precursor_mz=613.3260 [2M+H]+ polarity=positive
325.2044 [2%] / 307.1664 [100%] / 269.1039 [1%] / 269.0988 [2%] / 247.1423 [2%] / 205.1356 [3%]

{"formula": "C16H22N2O4", "smiles": "CC(C)(C)c1ccc(C(=O)N2CCOCC2CC(=O)O)nc1", "instrument": "Bruker timsTOF Pro 2", "collision_energy": "40 eV", "ccs": "241.1"}
